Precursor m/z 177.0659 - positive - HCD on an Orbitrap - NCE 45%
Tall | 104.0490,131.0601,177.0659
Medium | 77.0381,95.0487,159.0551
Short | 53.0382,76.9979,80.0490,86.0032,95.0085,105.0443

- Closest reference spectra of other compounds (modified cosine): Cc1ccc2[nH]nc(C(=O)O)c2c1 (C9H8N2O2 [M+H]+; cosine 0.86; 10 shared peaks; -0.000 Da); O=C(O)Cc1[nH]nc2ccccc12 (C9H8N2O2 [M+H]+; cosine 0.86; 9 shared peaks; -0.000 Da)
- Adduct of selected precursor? [M+H]+
- what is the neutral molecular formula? C9H8N2O2
- Product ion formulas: 159.0551 C9H7N2O+; 131.0601 C8H7N2+; 77.0381 C6H5+
- What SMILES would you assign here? Cc1cc(C(=O)O)c2[nH]ncc2c1
